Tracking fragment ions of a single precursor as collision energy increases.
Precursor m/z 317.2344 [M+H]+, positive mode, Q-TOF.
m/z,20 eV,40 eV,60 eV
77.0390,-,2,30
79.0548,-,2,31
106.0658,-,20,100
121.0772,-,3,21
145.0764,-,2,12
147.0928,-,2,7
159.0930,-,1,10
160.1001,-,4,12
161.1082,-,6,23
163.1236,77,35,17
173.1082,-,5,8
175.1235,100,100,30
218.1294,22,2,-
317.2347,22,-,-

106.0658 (C7H8N+) becomes the base peak at high energy, while 175.1235 (C11H15N2+) holds that role at low energy.
- Major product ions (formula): 218.1294 C12H16N3O+; 175.1235 C11H15N2+; 163.1236 C10H15N2+; 161.1082 C10H13N2+; 160.1001 C10H12N2+; 145.0764 C9H9N2+; 121.0772 C7H9N2+; 106.0658 C7H8N+
- From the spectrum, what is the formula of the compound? C18H28N4O
- Enter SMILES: C=CCC(CC)NC(=O)NCc1ccc(C)nc1N1CCCC1
